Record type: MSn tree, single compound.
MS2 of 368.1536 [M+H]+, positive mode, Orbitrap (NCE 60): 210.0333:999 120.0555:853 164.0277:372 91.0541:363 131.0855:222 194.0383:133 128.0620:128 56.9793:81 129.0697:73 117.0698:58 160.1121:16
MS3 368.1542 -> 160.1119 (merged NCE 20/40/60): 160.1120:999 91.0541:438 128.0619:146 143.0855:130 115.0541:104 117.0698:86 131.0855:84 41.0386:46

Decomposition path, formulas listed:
C19H22N5OS+ -(C8H8N4OS)-> C11H14N+
Formula	C19H21N5OS
Smiles	Cn1cc(-c2nc(C(=O)N3CC(CN)C(c4ccccc4)C3)cs2)cn1
